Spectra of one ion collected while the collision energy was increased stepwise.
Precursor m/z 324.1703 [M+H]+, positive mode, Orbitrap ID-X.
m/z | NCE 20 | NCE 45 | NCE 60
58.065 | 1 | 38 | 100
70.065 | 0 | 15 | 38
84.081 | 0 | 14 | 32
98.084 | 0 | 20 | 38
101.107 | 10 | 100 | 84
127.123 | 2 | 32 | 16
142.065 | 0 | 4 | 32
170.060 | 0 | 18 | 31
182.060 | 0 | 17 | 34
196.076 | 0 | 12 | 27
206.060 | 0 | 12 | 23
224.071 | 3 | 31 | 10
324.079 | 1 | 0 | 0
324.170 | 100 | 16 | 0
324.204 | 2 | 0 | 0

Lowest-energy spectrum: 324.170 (C19H22N3O2+) on top. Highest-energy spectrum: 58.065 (C3H8N+) on top.
{"fragments": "224.071 C14H10NO2+, 206.060 C14H8NO+, 196.076 C13H10NO+, 182.060 C12H8NO+, 170.060 C11H8NO+, 142.065 C10H8N+, 127.123 C7H15N2+, 101.107 C5H13N2+", "formula": "C19H21N3O2", "smiles": "CN1CCN(C2CC(=O)N(c3cccc4ccccc34)C2=O)CC1"}
